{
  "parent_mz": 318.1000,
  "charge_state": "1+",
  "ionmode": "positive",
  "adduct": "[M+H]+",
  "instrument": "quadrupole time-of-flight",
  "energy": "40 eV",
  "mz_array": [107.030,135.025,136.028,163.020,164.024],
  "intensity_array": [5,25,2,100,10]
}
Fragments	163.020 C9H4FO2+, 135.025 C8H4FO+, 107.030 C7H4F+
Formula	C14H12FN5O3
Rdbe	11
Smiles	O=C(c1ccc(F)c2occc12)N1CCOCC1c1nnn[nH]1
